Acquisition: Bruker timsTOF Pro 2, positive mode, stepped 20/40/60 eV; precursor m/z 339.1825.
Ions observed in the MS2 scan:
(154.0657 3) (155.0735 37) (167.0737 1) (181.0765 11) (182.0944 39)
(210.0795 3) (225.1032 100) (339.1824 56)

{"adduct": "[M+H]+", "formula": "C19H22N4O2", "smiles": "CC(NC(=O)N1CCNC(=O)C1C)c1ccc(-c2ccncc2)cc1", "name": "2-methyl-3-oxo-N-{1-[4-(pyridin-4-yl)phenyl]ethyl}piperazine-1-carboxamide"}
